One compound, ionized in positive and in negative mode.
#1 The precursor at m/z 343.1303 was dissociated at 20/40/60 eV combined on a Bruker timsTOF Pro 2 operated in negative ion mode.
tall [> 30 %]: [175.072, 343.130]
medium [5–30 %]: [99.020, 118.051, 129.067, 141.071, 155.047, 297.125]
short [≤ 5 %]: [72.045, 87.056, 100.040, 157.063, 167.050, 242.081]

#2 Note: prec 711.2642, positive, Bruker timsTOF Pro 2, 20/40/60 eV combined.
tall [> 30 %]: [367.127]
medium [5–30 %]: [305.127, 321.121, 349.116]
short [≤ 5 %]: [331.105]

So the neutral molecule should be 344.1376 from 343.1303 as [M-H]-, 344.1375 from 711.2642 as [2M+Na]+.
formula	C18H20N2O5
fragments	from the [2M+Na]+ precursor, 367.127 C18H20N2NaO5+, 349.116 C18H18N2NaO4+, 321.121 C17H18N2NaO3+, 305.127 C17H18N2NaO2+
smiles	CC(O)(CNC(=O)CNC(=O)Cc1cccc2ccccc12)C(=O)O
